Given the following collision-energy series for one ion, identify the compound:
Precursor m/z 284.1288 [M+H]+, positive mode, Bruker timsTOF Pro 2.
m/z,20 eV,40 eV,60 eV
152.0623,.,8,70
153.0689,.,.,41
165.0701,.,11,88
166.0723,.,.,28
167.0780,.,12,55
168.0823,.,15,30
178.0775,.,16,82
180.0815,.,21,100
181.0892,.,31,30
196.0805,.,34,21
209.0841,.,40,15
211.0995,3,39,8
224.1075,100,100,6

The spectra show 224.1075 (C15H14NO+) as the strongest signal at low energy, with 180.0815 (C13H10N+) taking its place at high energy.
{"fragments": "224.1075 C15H14NO+; 211.0995 C14H13NO+; 209.0841 C14H11NO+; 181.0892 C13H11N+; 180.0815 C13H10N+; 178.0775 C14H10+; 168.0823 C12H10N+; 165.0701 C13H9+", "formula": "C17H17NO3", "name": "N-[3-(2,3-dihydro-1-benzofuran-5-yl)phenyl]-2-methoxyacetamide", "smiles": "COCC(=O)Nc1cccc(-c2ccc3c(c2)CCO3)c1"}
